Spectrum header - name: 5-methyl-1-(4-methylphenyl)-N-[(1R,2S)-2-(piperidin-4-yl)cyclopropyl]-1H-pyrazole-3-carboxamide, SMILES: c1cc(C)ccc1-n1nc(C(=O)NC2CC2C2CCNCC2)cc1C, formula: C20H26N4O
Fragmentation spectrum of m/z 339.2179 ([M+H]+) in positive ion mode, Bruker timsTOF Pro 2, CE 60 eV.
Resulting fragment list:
[77.039,42] = C6H5+|[91.055,43] = C7H7+|[103.055,152]|[124.113,112] = C8H14N+|[128.050,28]|[129.058,36]|[130.066,162]|[132.081,36] = C9H10N+|[143.074,23]|[144.081,110]|[155.061,672] = C10H7N2+|[156.069,1000] = C10H8N2+|[169.076,66] = C11H9N2+|[170.084,42] = C11H10N2+|[171.092,40] = C11H11N2+|[184.064,24] = C11H8N2O+|[199.087,830] = C12H11N2O+
